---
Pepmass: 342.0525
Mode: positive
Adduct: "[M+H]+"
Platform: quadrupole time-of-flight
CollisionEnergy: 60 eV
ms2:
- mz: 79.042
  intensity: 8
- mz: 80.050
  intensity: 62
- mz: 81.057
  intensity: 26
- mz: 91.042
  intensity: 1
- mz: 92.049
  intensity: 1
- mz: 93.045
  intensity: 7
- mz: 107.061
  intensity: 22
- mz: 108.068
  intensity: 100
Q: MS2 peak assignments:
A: 108.068 C6H8N2+; 107.061 C6H7N2+; 93.045 C5H5N2+; 80.050 C5H6N+; 79.042 C5H5N+
Q: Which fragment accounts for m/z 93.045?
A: C5H5N2+
Q: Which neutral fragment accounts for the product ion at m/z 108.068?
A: C8H3F3NO2S
Q: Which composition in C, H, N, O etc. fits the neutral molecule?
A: C14H10F3N3O2S
Q: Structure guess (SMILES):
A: Cc1cnccc1NS(=O)(=O)c1ccc(C#N)c(C(F)(F)F)c1
